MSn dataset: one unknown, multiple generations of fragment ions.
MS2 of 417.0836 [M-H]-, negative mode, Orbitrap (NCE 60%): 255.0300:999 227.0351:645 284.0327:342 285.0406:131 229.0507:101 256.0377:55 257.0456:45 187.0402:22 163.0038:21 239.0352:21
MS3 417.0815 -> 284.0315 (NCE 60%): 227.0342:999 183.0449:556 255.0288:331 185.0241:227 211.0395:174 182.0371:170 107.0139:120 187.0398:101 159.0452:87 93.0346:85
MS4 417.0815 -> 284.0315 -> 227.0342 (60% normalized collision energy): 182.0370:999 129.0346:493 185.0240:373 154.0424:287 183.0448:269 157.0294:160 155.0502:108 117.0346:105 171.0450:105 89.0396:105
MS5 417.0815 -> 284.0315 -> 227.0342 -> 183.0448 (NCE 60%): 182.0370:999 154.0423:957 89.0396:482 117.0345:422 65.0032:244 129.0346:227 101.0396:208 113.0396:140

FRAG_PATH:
C20H17O10- -(C5H9O4)-> C15H8O6-
Top-ranked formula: C20H18O10. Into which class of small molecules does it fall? Flavonoid glycosides. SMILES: c1(OC2OC(CO)C(O)C2O)c(-c2ccc(O)cc2)oc2cc(O)cc(O)c2c1=O. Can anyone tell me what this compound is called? Juglanin. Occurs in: Rosa gallica, Polygonum aviculare and 25 more.
